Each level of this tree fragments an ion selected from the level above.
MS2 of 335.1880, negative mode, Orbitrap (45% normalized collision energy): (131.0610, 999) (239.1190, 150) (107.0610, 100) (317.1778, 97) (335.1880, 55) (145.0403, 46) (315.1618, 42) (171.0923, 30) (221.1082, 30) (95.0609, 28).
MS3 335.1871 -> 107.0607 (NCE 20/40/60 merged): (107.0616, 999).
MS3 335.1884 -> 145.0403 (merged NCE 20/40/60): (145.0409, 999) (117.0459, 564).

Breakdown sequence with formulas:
C20H23N4O- -(C14H16N2O)-> C6H7N2-
Ionization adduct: [M-H]-
Formula: C20H24N4O
Report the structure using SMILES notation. Cc1c(C2Nc3ccccc3NC3=C2C(=O)CC(C)(C)C3)cnn1C
What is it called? 11-(1,5-dimethyl-1H-pyrazol-4-yl)-3,3-dimethyl-3,4,10,11-tetrahydro-2H-dibenzo[b,e][1,4]diazepin-1-ol
